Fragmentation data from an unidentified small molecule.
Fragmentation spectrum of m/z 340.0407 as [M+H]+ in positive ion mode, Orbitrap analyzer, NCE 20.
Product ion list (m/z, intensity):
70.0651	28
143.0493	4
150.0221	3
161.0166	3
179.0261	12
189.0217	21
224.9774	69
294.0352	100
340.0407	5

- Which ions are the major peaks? 294.0352 C14H13ClNO2S+, 224.9774 C10H6ClO2S+, 150.0221 C4H8NO3S+, 70.0651 C4H8N+
- Losses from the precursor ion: CH2O2 (formic acid (or H2O + CO)) to 294.0352
- Identify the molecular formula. C15H14ClNO4S
- Which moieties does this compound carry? carboxylic acid, sulfonamide, benzene ring, pyrrolidine, aryl chloride
- Structure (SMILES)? O=C(O)C1CCCN1S(=O)(=O)c1cccc2cccc(Cl)c12
